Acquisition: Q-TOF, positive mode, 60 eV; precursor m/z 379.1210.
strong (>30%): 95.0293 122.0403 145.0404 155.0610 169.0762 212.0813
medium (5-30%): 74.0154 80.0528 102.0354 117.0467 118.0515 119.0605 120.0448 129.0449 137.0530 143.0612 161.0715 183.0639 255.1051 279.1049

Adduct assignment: [M+H]+
Deduce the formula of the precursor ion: C20H16FN4O3+
What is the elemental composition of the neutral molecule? C20H15FN4O3
From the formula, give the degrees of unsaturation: 15
Which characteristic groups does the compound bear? carboxylic acid; benzene ring; pyrimidine; aryl fluoride
Annotation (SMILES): O=C(O)CCCc1nc2ccccc2c2nc(=O)c(-c3ccc(F)cc3)nn12
